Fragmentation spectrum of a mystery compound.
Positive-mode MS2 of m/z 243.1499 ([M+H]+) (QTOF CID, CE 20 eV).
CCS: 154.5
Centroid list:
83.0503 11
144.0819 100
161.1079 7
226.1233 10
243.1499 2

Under [M+H]+, neutral M equals 243.1499 - 1.0073 = 242.1426 Da.
Filtering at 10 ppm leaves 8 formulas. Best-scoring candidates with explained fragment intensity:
C7H20ClFN6 +1.7 ppm, 7%
C15H18N2O +2.9 ppm, 13%
C13H23O2P -3.9 ppm, 0%
C14H23ClO -4.6 ppm, 0%
C8H15FN8 +9.3 ppm, 6%
Top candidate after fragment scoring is C15H18N2O at +2.9 ppm with RDBE 8.
Product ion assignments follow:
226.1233 C15H16NO+, loss of ammonia (H3N)
161.1079 C10H13N2+, loss of C5H6O
144.0819 C10H10N+, loss of C5H9NO
83.0503 C5H7O+, loss of C10H12N2
Interpreted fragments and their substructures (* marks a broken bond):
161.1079 *NCCc1c[nH]c2ccccc12
144.0819 *CCc1c[nH]c2ccccc12
83.0503 *C(=O)C1CC1C
Compound: CC1CC1C(=O)NCCc1c[nH]c2ccccc12; Formula: C15H18N2O
